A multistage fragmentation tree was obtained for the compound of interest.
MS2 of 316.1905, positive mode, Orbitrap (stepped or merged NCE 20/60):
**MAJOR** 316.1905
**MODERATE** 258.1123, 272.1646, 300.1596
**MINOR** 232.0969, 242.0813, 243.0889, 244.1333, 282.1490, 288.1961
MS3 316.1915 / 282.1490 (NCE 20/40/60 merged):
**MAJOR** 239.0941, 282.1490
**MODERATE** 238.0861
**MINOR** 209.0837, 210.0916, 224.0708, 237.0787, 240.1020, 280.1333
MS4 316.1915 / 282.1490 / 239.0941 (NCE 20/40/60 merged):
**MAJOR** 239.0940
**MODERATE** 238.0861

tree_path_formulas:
C19H26NO3+, minus CH6O gives C18H20NO2+, minus C3H7 gives C15H13NO2+
{"adduct": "[M+H]+", "formula": "C19H25NO3", "smiles": "COc1cc2c(cc1OC)C1=CC(=O)C(CC(C)C)CN1CC2"}
